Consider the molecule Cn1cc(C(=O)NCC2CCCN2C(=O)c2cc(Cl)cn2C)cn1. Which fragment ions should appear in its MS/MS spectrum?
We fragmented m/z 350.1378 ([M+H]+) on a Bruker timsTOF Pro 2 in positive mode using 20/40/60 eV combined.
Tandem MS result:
350.1386 | 0.09 C16H21ClN5O2+; 235.1197 | 0.09 C11H15N4O2+; 225.0789 | 0.08 C11H14ClN2O+; 224.0951 | 0.06 C11H15ClN3+; 199.0863 | 0.02; 191.1298 | 0.35 C10H15N4+; 142.0059 | 0.43 C6H5ClNO+; 114.0110 | 0.06 C5H5ClN+; 109.0401 | 1.00 C5H5N2O+; 91.0547 | 0.16; 86.9999 | 0.03; 84.0812 | 0.07 C5H10N+; 78.0342 | 0.03 C5H4N+
Ion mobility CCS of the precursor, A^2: 186.9
